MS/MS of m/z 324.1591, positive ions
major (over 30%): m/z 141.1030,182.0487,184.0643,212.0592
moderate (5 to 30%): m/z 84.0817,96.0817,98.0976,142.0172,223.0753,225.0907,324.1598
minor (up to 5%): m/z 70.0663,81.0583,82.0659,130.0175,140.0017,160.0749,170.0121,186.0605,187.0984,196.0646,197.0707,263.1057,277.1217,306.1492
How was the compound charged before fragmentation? [M+H]+
MolecularFormula: C15H22ClN5O
Proposed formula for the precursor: C15H23ClN5O+
Which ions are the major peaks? 223.0753 C10H12ClN4+, 212.0592 C9H11ClN3O+, 184.0643 C8H11ClN3+, 182.0487 C8H9ClN3+, 142.0172 C5H5ClN3+, 141.1030 C7H13N2O+, 98.0976 C6H12N+, 96.0817 C6H10N+
Molecular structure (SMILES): CN1CCC(CNC(=O)c2nc(N3CCCC3)ncc2Cl)C1
MS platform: Bruker timsTOF Pro 2
Energy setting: 40 eV
Collision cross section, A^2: 180.0
